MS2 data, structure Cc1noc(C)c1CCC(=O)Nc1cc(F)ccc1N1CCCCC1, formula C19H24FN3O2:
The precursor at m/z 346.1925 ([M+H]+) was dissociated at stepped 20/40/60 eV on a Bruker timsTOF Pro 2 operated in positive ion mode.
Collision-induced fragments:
346.1932 100 <C19H25FN3O2+>, 110.0603 42 <C6H8NO+>, 195.1295 20 <C11H16FN2+>, 68.0497 17 <C4H6N+>, 217.1138 8 <C13H14FN2+>, 193.1138 6 <C11H14FN2+>, 328.1818 5 <C19H23FN3O+>
